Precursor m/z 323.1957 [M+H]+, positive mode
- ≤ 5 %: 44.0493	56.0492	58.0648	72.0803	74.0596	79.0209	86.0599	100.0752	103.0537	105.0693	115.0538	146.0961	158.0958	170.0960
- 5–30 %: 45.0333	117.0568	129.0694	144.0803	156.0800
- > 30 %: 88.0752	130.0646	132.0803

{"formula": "C17H26N2O4", "fragments": "156.0800 C11H10N+; 144.0803 C10H10N+; 132.0803 C9H10N+; 130.0646 C9H8N+; 129.0694 C10H9+; 117.0568 C8H7N+; 88.0752 C4H10NO+; 45.0333 C2H5O+", "smiles": "c12ccccc1ccn2CC(O)CN(CCO)CC(O)COC", "name": "1-[(2-HYDROXY-3-METHOXYPROPYL)(2-HYDROXYETHYL)AMINO]-3-(1H-INDOL-1-YL)PROPAN-2-OL", "instrument": "Orbitrap ID-X", "collision_energy": "60% (normalized)"}
